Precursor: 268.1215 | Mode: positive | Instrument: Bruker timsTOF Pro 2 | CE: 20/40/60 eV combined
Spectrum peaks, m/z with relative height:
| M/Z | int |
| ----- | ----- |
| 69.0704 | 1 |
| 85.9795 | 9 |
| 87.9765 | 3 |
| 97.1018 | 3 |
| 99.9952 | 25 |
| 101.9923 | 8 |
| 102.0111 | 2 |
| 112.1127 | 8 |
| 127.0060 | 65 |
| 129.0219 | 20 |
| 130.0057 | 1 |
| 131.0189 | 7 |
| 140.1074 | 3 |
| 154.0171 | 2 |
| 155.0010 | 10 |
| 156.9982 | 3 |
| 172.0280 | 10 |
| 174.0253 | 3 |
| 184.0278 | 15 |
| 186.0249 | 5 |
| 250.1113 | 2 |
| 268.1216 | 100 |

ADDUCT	[M+H]+
FORMULA	C13H18ClN3O
SMILES	Cc1ncc(Cl)c(C(=O)N2CCCCCCC2)n1
